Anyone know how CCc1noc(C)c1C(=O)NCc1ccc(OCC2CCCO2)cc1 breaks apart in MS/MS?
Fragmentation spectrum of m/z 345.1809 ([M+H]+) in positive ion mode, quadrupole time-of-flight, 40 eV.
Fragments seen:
**>30%** 91.0542 [C7H7+]; 119.0857 [C9H11+]; 121.0649 [C8H9O+]; 147.0808 [C10H11O+]
**5-30%** 83.0491 [C5H7O+]; 105.0703 [C8H9+]; 107.0490 [C7H7O+]; 117.0701 [C9H9+]; 138.0551 [C7H8NO2+]; 145.0653 [C10H9O+]; 204.0588
